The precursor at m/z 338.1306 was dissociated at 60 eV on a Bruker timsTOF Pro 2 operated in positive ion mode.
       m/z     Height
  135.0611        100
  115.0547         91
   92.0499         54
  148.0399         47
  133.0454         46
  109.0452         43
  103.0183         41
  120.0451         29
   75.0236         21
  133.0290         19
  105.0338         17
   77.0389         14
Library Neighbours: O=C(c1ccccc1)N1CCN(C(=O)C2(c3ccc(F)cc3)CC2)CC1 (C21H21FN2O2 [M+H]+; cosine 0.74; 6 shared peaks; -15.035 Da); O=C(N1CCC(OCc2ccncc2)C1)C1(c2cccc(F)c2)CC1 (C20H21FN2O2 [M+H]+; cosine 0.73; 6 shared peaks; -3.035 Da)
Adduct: [M+H]+
Candidate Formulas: C21H20ClNO (-0.1 ppm), C19H16FN3O2 (+2.0 ppm), C11H15N9O4 (-4.1 ppm); 62 CHNOPSFCl formulas within 10 ppm
Formula: C19H16FN3O2
Fragments: 135.0611 C9H8F+; 133.0454 C9H6F+; 115.0547 C9H7+; 109.0452 C7H6F+; 105.0338 C7H5O+; 103.0183 C7H3O+; 92.0499 C6H6N+; 77.0389 C6H5+
Smiles: Cc1nnc(-c2cccc(C(=O)NC3CCc4ccc(F)cc43)c2)o1
